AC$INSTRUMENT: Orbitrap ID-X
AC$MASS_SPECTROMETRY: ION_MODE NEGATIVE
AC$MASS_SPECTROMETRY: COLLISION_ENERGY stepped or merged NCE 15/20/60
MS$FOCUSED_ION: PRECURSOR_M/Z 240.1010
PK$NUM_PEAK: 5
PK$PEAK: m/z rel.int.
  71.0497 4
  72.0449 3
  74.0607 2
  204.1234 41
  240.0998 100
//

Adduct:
[M+Cl]-
What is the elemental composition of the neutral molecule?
C9H19NO4
Main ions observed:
204.1234 C9H18NO4-, 71.0497 C4H7O-
Chemical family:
Fatty Acyls / Fatty amides
Tentative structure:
CC(C)(CO)C(O)C(=O)NCCCO
